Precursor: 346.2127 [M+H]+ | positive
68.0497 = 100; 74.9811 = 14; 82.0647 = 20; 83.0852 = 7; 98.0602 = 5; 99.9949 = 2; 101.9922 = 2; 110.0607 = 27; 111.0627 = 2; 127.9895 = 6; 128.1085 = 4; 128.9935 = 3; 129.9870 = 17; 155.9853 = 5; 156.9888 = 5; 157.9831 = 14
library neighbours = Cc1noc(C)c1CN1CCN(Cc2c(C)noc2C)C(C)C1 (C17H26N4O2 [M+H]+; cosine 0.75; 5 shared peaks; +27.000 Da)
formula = C19H27N3O3
precursor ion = C19H28N3O3+
fragments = 110.0607 C6H8NO+; 82.0647 C5H8N+; 68.0497 C4H6N+
smiles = Cc1noc(C)c1CN(Cc1c(C)noc1C)C(=O)CC1CCCC1
instrument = Bruker timsTOF Pro 2
collision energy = 60 eV
ccs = 187.0
